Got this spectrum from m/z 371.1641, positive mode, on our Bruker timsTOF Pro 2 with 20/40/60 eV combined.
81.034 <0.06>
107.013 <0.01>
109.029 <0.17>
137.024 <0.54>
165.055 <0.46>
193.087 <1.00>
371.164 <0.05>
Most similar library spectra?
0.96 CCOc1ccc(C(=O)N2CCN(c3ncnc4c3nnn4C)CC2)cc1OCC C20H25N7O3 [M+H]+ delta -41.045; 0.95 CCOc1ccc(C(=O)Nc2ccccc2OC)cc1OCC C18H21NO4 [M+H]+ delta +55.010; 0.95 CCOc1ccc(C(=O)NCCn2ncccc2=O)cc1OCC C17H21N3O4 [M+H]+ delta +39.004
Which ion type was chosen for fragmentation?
[M+H]+
Which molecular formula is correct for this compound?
C17H26N2O5S
Determine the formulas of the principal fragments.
193.087 C11H13O3+; 165.055 C9H9O3+; 81.034 C5H5O+
Identify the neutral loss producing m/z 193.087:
C6H14N2O2S
Total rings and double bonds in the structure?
6
Translate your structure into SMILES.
CCOc1ccc(OCC)c(C(=O)N2CCC(NS(C)(=O)=O)CC2)c1
